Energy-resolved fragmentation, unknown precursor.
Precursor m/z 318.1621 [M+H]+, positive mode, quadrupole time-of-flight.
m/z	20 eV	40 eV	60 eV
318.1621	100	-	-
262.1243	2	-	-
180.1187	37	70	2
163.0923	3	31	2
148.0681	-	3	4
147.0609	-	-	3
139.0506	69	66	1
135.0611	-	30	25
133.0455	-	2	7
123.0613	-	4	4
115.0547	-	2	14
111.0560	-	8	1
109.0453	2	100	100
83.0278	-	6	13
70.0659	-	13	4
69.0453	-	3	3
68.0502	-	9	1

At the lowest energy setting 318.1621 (C17H21FN3O2+) is the base peak; at the highest, 109.0453 (C7H6F+) is.
- Assign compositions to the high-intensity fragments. 180.1187 C11H15FN+; 163.0923 C11H12F+; 139.0506 C6H7N2O2+; 135.0611 C9H8F+; 115.0547 C9H7+; 109.0453 C7H6F+; 70.0659 C4H8N+
- Top-ranked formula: C17H20FN3O2
- Inferred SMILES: Cc1noc(CCC(=O)N2CCCC2Cc2cccc(F)c2)n1
